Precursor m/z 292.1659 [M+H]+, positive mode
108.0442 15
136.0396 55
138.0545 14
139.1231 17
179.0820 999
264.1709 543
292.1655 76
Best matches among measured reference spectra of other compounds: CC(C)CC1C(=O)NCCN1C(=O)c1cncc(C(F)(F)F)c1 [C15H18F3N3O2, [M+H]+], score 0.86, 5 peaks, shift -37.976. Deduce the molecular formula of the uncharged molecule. C15H21N3O3. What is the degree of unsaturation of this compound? 7. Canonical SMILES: CC(C)CC1C(=O)NCCN1C(=O)c1ocnc1C1CC1. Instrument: Bruker timsTOF Pro 2. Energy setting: 20 eV. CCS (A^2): 166.9.
